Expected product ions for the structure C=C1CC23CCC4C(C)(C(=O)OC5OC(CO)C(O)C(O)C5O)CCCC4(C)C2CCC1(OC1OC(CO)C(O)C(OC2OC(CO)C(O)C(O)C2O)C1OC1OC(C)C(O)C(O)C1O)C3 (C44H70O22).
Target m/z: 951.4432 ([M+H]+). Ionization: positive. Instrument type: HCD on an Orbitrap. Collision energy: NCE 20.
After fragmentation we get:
- pic 71.049 / 102 [C4H7O+]
- pic 75.044 / 44 [C3H7O2+]
- pic 83.049 / 44 [C5H7O+]
- pic 85.028 / 486 [C4H5O2+]
- pic 97.028 / 28 [C5H5O2+]
- pic 111.044 / 85 [C6H7O2+]
- pic 127.039 / 110 [C6H7O3+]
- pic 129.054 / 1000 [C6H9O3+]
- pic 145.049 / 177 [C6H9O4+]
- pic 147.065 / 633 [C6H11O4+]
- pic 163.060 / 101 [C6H11O5+]
- pic 165.075 / 49 [C6H13O5+]
- pic 237.076 / 48 [C12H13O5+]
- pic 243.086 / 30 [C11H15O6+]
- pic 255.086 / 152 [C12H15O6+]
- pic 273.097 / 259 [C12H17O7+]
- pic 309.118 / 671
- pic 319.227 / 245
- pic 325.113 / 63
- pic 465.285 / 142 [C26H41O7+]
